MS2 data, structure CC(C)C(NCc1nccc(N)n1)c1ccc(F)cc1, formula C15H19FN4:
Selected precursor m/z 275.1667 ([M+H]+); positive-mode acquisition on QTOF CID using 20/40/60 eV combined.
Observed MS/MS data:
83.029 7; 96.056 5 C4H6N3+; 103.054 3; 109.045 100 C7H6F+; 123.062 5 C8H8F+; 125.083 15 C5H9N4+; 151.093 32 C10H12F+; 255.161 3 C15H19N4+
CCS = 163.8
